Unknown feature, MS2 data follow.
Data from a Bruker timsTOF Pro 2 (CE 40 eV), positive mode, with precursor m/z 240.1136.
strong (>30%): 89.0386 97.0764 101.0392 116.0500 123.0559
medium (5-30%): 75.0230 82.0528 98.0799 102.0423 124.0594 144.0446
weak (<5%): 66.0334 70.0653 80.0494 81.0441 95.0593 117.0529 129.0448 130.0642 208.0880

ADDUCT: [M+H]+
FORMULA: C14H13N3O
SMILES: C#Cc1cccc(NC(=O)c2cc(C)nn2C)c1
